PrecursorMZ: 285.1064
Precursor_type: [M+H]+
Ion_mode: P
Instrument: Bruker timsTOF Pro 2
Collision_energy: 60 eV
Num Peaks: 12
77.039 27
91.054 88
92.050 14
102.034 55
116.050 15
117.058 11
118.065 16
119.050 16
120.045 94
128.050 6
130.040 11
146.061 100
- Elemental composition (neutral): C16H16N2OS
- Assigned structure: N#Cc1ccccc1OCCN1CCc2sccc2C1
